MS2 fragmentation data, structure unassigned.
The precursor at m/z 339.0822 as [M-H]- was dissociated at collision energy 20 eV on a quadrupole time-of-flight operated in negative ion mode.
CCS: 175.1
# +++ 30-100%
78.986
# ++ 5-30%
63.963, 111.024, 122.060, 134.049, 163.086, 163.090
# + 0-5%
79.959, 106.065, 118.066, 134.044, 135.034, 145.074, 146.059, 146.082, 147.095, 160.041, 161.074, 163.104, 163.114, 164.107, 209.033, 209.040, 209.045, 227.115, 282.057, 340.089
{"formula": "C15H17FN2O4S", "smiles": "c1c(F)cccc1OCc1noc(CC2(CS(C)(=O)=O)CC2)n1", "name": "3-[(3-fluorophenoxy)methyl]-5-{[1-(methanesulfonylmethyl)cyclopropyl]methyl}-1,2,4-oxadiazole"}
